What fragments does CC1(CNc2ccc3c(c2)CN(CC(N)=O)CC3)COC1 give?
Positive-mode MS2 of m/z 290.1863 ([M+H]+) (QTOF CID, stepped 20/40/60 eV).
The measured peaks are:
132.081 (0.15) = C9H10N+; 144.082 (0.08) = C10H10N+; 146.096 (0.09) = C10H12N+; 159.093 (0.10) = C10H11N2+; 160.100 (0.09) = C10H12N2+; 173.108 (0.15) = C11H13N2+; 204.139 (0.26) = C13H18NO+; 215.155 (0.10) = C14H19N2+; 245.166 (1.00) = C15H21N2O+; 290.187 (0.99) = C16H24N3O2+
Collision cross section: 178.3
